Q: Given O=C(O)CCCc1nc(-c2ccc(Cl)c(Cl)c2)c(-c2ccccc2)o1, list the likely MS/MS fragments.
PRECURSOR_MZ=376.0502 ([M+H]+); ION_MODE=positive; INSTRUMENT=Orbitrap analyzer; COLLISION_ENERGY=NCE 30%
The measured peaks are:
105.0335:71 105.0698:12 172.9558:100 330.0448:21[C18H14Cl2NO+] 358.0397:64[C19H14Cl2NO2+] 376.0501:4[C19H16Cl2NO3+]
